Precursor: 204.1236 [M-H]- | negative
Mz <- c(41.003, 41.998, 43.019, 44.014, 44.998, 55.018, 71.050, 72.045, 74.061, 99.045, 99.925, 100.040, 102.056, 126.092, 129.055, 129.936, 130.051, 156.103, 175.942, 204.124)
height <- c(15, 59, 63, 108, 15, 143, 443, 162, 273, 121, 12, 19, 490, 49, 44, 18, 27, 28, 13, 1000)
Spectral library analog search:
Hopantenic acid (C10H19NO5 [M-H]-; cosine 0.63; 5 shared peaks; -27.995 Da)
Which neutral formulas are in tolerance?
C9H19NO4 (-2.6 ppm), C10H20FNS (+4.0 ppm)
Which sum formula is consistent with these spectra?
C9H19NO4
Chemical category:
Lipids and lipid-like molecules > Fatty Acyls > Fatty amides
SMILES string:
C(C)(C)(CO)C(O)C(=O)NCCCO
Which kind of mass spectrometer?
Orbitrap ID-X
CE:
NCE 20/30/60 merged
